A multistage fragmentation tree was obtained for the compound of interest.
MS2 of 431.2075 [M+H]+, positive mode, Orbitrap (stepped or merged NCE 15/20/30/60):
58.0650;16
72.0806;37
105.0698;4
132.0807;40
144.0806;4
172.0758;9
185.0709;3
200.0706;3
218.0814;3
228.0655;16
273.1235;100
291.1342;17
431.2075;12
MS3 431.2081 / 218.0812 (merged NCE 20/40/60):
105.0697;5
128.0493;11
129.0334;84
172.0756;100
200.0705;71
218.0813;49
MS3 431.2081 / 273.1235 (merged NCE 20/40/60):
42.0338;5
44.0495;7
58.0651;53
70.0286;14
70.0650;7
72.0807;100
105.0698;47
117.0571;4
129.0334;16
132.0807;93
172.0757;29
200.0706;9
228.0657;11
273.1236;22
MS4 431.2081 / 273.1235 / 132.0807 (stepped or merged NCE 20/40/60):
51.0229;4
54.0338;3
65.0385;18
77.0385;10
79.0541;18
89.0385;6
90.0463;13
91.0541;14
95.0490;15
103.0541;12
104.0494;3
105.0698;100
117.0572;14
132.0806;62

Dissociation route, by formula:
C25H27N4O3+, minus C13H15N3 gives C12H12NO3+
C25H27N4O3+, minus C10H10N2 gives C15H17N2O3+, minus C6H7NO3 gives C9H10N+
- Neutral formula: C25H26N4O3
- Suggested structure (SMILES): Cc1c(C(O)=C2C(=O)C(=O)N(CCN(C)C)C2c2ccccc2)cnn1-c1ccccc1
